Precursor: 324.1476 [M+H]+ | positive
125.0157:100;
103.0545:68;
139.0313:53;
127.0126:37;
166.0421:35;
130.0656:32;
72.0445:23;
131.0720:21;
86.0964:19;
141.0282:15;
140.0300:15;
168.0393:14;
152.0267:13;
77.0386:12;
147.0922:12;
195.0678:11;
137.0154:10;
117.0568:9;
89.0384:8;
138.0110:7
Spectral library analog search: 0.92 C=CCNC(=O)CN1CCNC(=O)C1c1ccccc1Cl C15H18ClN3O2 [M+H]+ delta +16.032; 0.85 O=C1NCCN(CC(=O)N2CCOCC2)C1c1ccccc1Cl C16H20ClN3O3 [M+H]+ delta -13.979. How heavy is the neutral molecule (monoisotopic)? 323.1401. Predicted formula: C16H22ClN3O2. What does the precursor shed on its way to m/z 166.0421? C7H14N2O2. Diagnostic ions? 125.0157 = chlorobenzyl; 77.0386 = phenyl. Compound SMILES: CC(C)CNC(=O)CN1CCNC(=O)C1c1ccccc1Cl. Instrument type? Bruker timsTOF Pro 2. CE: 60 eV. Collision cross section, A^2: 176.4.
